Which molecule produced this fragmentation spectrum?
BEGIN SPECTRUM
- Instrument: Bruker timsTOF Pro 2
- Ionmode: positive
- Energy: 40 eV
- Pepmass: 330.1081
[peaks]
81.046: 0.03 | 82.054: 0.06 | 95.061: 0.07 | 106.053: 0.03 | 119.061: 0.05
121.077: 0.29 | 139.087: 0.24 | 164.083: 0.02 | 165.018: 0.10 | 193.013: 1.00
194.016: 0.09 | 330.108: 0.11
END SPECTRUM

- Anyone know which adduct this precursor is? [M+H]+
- Assigned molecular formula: C17H16FN3OS
- Which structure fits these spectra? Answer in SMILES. Cc1c(C(=O)NC2CCc3nccn3C2)sc2cccc(F)c12
